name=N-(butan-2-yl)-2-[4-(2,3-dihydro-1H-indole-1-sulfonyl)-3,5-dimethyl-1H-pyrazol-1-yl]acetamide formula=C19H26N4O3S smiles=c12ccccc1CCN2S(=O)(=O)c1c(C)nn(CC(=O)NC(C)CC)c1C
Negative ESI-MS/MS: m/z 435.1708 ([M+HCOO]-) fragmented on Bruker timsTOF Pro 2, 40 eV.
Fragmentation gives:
(107.060,6) (108.070,10) (109.077,11) (159.020,2)
(171.023,13) (171.028,2) (172.031,50) (173.040,50)
(226.138,4) (272.105,3) (276.082,2) (290.097,100)
(389.165,8)
